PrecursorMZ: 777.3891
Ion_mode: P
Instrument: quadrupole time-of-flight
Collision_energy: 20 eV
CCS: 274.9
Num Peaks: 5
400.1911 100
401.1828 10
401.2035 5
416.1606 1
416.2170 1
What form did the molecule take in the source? [2M+Na]+. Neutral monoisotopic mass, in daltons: 377.1991. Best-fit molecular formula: C24H27NO3.
